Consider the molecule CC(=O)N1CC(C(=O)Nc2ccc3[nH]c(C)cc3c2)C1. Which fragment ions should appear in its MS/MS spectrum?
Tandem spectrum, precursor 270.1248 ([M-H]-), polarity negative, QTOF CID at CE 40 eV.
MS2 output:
strong (>30%): 144.069 145.078 157.077 171.056 197.072 199.088
medium (5-30%): 155.061
weak (<5%): 182.049
CCS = 168.2
